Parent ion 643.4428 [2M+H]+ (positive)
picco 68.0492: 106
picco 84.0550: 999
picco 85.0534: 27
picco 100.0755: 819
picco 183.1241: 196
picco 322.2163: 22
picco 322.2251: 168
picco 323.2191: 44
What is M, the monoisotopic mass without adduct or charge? 321.2165. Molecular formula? C16H27N5O2. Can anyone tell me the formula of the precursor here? C32H55N10O4+. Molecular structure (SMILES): Cn1cnnc1C1CC(OC)CN1C(=O)NC(C)C1CCCC1. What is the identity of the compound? (2S,4R)-N-[(1S)-1-cyclopentylethyl]-4-methoxy-2-(4-methyl-4H-1,2,4-triazol-3-yl)pyrrolidine-1-carboxamide. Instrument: Bruker timsTOF Pro 2. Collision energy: 60 eV. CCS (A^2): 252.2.
